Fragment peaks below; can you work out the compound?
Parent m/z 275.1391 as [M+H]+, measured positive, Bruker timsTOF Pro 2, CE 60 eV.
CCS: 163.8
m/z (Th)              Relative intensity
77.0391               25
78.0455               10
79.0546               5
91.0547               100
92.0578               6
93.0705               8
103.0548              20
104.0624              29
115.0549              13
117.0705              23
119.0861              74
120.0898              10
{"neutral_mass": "274.1317", "precursor_ion": "C15H19N2O3+", "fragments": "119.0861 C9H11+; 117.0705 C9H9+; 104.0624 C8H8+; 91.0547 C7H7+; 77.0391 C6H5+", "diagnostic_ions": "91.0547 = benzyl/tropylium; 77.0391 = phenyl", "formula": "C15H18N2O3", "rdbe": "8", "groups": "carboxylic acid, tertiary amine, benzene ring", "smiles": "Cc1ccc(C)c(CN(C)Cc2nc(C(=O)O)co2)c1"}
